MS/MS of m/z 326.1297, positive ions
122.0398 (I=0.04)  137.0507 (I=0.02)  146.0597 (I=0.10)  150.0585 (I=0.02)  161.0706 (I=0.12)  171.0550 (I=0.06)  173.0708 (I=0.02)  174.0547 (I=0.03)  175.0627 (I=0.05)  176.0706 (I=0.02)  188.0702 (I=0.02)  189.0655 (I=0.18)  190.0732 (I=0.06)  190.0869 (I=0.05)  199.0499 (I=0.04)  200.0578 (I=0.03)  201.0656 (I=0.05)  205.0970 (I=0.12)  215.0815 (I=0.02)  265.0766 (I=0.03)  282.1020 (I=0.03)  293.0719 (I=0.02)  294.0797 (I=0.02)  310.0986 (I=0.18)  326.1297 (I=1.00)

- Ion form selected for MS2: [M+H]+
- Neutral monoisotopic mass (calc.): 325.1227
- Which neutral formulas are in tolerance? C10H17F6N3O2 (-0.2 ppm), C18H16FN3O2 (-0.7 ppm), C11H21F5NO2P (-1.8 ppm), C13H25ClNO4P (+4.5 ppm); 24 CHNOPSFCl formulas within 5 ppm
- Determine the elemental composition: C18H16FN3O2
- What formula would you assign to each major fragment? 310.0986 C17H13FN3O2+; 282.1020 C16H13FN3O+; 265.0766 C16H10FN2O+; 201.0656 C11H9N2O2+; 199.0499 C11H7N2O2+; 171.0550 C10H7N2O+
- Assigned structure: COc1cc2c(cc1OC)-c1[nH]nc(Nc3cccc(F)c3)c1C2
- MS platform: Orbitrap ID-X
- CE: merged NCE 20/45/60
